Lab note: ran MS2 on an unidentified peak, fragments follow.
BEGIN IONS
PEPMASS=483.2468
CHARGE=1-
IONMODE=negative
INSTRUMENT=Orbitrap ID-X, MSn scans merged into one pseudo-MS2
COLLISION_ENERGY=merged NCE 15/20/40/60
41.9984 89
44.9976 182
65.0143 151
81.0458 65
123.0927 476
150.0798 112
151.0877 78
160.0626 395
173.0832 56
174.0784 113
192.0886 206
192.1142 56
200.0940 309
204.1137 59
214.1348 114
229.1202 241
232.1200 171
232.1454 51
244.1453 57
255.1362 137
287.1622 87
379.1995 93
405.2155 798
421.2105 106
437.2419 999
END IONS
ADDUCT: [M+HCOO]-
FORMULA: C22H30N8O2
SMILES: COCCn1cnc2c(N3CC4CN(C(=O)c5cc(C(C)(C)C)[nH]n5)CC4C3)ncnc21
